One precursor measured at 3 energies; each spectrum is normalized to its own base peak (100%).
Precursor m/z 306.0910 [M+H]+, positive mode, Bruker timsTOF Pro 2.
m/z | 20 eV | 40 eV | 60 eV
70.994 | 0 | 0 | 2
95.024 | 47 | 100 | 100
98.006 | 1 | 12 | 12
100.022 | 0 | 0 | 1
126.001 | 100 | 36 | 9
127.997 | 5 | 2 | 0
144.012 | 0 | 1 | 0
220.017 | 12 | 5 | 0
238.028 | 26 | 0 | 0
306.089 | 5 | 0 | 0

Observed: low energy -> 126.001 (C5H4NOS+) base peak; high energy -> 95.024 (C4H3N2O+) base peak.
Molecular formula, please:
C14H15N3O3S
Title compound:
5-[1-(cyclobutylmethyl)-1H-pyrazole-5-amido]thiophene-3-carboxylic acid
Give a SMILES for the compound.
N(C(=O)c1ccnn1CC1CCC1)c1cc(C(=O)O)cs1
